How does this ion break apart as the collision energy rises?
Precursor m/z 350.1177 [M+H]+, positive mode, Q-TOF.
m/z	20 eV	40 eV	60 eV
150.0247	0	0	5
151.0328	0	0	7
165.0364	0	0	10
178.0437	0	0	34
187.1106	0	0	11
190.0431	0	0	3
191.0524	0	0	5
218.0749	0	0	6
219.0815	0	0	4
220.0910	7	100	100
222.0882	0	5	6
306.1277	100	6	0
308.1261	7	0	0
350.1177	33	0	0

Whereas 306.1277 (C15H20N3O2S+) is the most intense fragment under gentle conditions, 220.0910 (C11H14N3S+) prevails under harsh ones.
- What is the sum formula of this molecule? C16H19N3O4S
- Inferred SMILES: COC(C)(C(=O)O)C(=O)Nc1ccc2nc(N3CCCC3)sc2c1
- Annotated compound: 2-methoxy-2-methyl-2-{[2-(pyrrolidin-1-yl)-1,3-benzothiazol-6-yl]carbamoyl}acetic acid
